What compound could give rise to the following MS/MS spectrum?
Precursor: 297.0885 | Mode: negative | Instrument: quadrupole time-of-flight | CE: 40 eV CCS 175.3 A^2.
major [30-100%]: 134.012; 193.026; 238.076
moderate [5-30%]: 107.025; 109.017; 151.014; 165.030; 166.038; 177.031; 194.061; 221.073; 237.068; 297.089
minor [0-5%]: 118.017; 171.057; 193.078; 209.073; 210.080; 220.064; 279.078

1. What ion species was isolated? [M-H]-
2. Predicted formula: C16H14N2O4
3. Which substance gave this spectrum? methyl 5-(4-ethenylbenzamido)-6-oxo-1,6-dihydropyridine-3-carboxylate
4. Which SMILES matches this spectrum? C=Cc1ccc(C(=O)Nc2cc(C(=O)OC)c[nH]c2=O)cc1
